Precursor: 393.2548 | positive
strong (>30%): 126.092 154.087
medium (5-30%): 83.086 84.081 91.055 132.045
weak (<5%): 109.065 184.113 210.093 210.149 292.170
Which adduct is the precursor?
[M+H]+
Calculate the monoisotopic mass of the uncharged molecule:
392.2464
State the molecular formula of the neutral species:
C25H32N2O2
What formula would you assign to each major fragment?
154.087 C8H12NO2+; 126.092 C7H12NO+; 91.055 C7H7+
Identify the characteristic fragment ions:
91.055 = benzyl/tropylium
Putative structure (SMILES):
CC(C)(C)NC(=O)CC1(C(=O)Nc2ccccc2Cc2ccccc2)CCCC1
MS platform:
Bruker timsTOF Pro 2
Collision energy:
40 eV
CCS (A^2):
199.6
